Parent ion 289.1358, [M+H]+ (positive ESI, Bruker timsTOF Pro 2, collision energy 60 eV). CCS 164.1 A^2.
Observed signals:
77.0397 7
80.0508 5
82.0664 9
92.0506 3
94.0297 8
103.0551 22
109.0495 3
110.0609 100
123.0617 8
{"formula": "C16H17FN2O2", "smiles": "Cc1ccc(OCC(=O)NC(C)c2ccc(F)cc2)cn1"}
